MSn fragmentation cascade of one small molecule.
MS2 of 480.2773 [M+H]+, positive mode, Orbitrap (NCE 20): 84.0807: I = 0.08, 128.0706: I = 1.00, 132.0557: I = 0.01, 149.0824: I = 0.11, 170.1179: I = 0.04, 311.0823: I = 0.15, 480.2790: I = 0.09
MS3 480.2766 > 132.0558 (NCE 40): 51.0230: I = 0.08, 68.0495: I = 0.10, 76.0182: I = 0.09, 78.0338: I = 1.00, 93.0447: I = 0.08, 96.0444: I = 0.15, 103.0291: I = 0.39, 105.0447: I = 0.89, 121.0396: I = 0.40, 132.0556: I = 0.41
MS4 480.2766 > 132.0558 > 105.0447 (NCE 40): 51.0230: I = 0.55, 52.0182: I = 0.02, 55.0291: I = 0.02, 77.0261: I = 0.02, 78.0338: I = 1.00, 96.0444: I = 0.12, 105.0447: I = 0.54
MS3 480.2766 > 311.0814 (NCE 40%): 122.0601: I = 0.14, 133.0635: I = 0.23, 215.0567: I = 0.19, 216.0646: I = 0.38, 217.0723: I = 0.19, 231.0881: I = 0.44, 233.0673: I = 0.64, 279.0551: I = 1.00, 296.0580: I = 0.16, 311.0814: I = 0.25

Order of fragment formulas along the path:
C27H35FN5O2+ -(C20H29FN2O2)-> C7H6N3+ -(CHN)-> C6H5N2+
1. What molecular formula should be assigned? C27H34FN5O2
2. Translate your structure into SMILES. CN1C(=O)C(F)=CC2(C)C3CCC4(C)C(C(=O)NCc5nc6ncccc6[nH]5)CCC4C3CCC12
